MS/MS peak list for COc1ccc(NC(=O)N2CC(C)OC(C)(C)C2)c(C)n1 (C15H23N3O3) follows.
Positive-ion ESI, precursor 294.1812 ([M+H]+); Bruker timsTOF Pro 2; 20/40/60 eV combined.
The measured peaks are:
strong (> 30 %): 165.067 / 150.043 | medium (5–30 %): 294.182 / 133.040 / 130.123 / 122.048 / 121.040 / 105.045 | weak (≤ 5 %): 78.034
